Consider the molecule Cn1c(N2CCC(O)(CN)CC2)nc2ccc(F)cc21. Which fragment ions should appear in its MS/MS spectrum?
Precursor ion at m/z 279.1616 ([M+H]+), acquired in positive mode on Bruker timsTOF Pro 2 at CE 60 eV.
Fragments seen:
137.051:100[C7H6FN2+] 150.059:100[C8H7FN2+] 149.051:93[C8H6FN2+] 178.078:85[C9H9FN3+] 151.060:54 164.062:38[C8H7FN3+] 136.044:32[C7H5FN2+] 110.040:32
